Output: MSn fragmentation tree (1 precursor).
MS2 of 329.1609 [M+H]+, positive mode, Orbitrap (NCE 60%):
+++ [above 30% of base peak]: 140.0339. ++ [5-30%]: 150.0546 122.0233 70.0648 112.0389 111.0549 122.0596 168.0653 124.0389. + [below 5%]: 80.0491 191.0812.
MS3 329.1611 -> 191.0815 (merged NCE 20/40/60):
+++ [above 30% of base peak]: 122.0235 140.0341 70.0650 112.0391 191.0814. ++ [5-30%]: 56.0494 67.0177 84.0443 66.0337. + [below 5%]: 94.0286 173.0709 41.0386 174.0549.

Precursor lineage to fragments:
C17H21N4O3+ -(C7H10N2O)-> C10H11N2O2+
1. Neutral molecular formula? C17H20N4O3
2. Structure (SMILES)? CCOc1ncccc1C(=O)N1CCC(Oc2ccc(C)nn2)C1
